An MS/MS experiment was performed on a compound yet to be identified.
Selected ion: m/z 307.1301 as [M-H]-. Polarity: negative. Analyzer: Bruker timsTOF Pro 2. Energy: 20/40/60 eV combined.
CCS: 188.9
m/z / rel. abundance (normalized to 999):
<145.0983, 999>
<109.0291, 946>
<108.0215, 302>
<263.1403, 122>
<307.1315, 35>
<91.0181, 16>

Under [M-H]-, neutral M equals 307.1301 + 1.0073 = 308.1374 Da.
Neutral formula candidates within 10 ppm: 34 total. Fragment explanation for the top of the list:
C15H20N2O5 +0.5 ppm, 100%
C13H22F2N2O2S +1.2 ppm, 100%
C12H21FN2O6 -3.2 ppm, 99%
C10H21ClN6O3 +3.3 ppm, 99%
C9H21N6O4P +3.9 ppm, 100%
Coverage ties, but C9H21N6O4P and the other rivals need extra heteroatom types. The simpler C15H20N2O5 is right (+0.5 ppm; RDBE 7).
MS2 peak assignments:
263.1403 C14H19N2O3-, loss of carbon dioxide (CO2)
145.0983 C6H13N2O2-, loss of C9H6O3
109.0291 C6H5O2-, loss of C9H14N2O3
108.0215 C6H4O2-, loss of C9H15N2O3
Substructure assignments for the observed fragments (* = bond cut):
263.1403 *CN(CCN(C)C)C(=O)C1COc2ccccc2O1
145.0983 *N(CCN(C)C)CC(=O)O
109.0291 *Oc1ccccc1O*
108.0215 *Oc1ccccc1O*
Candidate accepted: CN(C)CCN(CC(=O)O)C(=O)C1COc2ccccc2O1, C15H20N2O5.
